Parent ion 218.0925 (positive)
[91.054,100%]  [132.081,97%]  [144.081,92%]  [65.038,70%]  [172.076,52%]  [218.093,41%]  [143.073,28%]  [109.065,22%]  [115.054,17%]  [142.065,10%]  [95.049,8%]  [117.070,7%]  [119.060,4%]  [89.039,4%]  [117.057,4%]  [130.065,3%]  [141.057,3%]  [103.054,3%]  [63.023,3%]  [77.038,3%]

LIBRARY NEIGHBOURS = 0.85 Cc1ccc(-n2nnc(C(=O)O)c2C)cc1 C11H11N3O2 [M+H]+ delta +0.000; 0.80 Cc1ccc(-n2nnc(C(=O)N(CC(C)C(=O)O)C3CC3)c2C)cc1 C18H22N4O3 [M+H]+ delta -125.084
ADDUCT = [M+H]+
FORMULA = C11H11N3O2
RDBE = 8
SMILES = Cc1cccc(-n2nnc(C(=O)O)c2C)c1
INSTRUMENT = Orbitrap ID-X, MSn scans merged into one pseudo-MS2
COLLISION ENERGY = merged NCE 20/30/40/60
